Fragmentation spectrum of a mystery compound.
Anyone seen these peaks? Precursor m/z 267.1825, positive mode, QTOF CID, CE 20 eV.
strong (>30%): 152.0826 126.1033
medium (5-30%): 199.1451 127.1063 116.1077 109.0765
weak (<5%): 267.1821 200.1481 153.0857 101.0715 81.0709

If [M+H]+ is correct, the neutral compound is 267.1825 - 1.0073 = 266.1752 Da.
There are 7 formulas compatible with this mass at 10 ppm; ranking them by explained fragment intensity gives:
C13H22N4O2 +3.6 ppm, 95%
C11H27N2O3P -2.7 ppm, 81%
C8H23ClN8 +6.8 ppm, 37%
On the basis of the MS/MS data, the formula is C13H22N4O2 (+3.6 ppm; 5 rings and double bonds).
Sub-formulas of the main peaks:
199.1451 C10H19N2O2+, loss of C3H4N2
152.0826 C7H10N3O+, loss of C6H13NO
126.1033 C6H12N3+, loss of C7H11NO2
116.1077 C6H14NO+, loss of C7H9N3O
109.0765 C6H9N2+, loss of C7H14N2O2
So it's CC(Cn1cccn1)NC(=O)NC1CCC(O)CC1, which fits C13H22N4O2.
